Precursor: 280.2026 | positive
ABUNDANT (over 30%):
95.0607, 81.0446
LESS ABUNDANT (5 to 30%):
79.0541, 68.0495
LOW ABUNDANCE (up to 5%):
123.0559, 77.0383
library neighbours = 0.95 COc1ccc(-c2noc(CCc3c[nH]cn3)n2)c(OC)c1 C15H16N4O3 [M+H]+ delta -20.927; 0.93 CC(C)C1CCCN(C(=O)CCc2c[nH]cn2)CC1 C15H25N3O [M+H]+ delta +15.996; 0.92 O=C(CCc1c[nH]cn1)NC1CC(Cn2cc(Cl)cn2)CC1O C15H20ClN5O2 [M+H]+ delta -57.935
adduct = [M+H]+
neutral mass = 279.1947
formula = C15H25N3O2
smiles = CC(C)OC1CC(NC(=O)CCc2c[nH]cn2)C1(C)C
instrument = Bruker timsTOF Pro 2
collision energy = 60 eV
ccs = 178.2
